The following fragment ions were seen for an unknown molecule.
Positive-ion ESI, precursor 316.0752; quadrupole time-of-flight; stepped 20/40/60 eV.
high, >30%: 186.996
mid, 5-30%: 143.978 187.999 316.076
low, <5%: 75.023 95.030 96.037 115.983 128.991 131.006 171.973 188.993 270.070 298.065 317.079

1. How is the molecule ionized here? [M+H]+
2. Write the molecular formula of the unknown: C14H15ClFNO4
3. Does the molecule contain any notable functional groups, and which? carboxylic acid, amide, methoxy, benzene ring, piperidine, aryl fluoride, aryl chloride
4. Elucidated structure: COc1cc(F)c(C(=O)N2CCCC(C(=O)O)C2)c(Cl)c1
